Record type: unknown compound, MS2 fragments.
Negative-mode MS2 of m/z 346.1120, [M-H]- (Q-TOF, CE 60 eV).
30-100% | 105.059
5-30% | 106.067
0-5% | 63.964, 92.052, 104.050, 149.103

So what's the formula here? C18H21NO4S. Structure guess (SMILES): CC(C)(C)c1ccccc1S(=O)(=O)Nc1cccc(CC(=O)O)c1.
